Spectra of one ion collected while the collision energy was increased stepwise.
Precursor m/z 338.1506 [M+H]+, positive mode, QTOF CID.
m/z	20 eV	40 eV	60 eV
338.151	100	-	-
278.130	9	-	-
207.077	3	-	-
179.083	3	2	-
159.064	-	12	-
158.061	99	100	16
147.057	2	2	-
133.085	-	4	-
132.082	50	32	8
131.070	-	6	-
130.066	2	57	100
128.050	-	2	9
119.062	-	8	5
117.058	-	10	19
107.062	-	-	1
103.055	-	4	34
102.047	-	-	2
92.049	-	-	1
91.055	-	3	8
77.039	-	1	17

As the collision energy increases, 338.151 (C19H20N3O3+) gives way to 130.066 (C9H8N+) as the dominant ion.
Q: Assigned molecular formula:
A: C19H19N3O3
Q: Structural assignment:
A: COCC(=O)Nc1ccc(NC(=O)c2cccc3c2ccn3C)cc1
